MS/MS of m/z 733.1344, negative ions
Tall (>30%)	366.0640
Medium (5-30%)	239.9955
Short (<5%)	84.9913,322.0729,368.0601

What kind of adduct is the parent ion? [2M-H]-. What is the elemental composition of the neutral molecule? C14H16F3NO5S. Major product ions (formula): 84.9913 CF3O-. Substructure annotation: carboxylic acid; sulfonamide; benzene ring; trifluoromethyl. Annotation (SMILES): O=C(O)C1CCC(NS(=O)(=O)c2ccccc2OC(F)(F)F)CC1. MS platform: Bruker timsTOF Pro 2. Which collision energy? stepped 20/40/60 eV. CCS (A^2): 242.3.
